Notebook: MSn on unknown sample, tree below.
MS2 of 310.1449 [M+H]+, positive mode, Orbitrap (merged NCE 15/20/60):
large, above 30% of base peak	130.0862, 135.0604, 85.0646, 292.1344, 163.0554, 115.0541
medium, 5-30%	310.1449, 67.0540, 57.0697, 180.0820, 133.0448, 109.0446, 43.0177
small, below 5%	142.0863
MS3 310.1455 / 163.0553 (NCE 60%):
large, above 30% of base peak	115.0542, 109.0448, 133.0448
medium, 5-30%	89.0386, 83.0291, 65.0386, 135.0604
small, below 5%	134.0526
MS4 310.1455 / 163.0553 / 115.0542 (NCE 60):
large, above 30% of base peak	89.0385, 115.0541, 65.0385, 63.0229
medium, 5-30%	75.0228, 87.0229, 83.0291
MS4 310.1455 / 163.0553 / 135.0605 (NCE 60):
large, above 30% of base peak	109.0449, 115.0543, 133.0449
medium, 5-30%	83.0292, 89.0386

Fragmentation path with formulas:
C16H21FNO4+, minus C6H13NO3 gives C10H8FO+, minus CHFO gives C9H7+
C16H21FNO4+, minus C6H13NO3 gives C10H8FO+, minus CO gives C9H8F+
Formula: C16H20FNO4
Smiles: O=C(O)C(CNC(=O)C1CCCCO1)Cc1cccc(F)c1
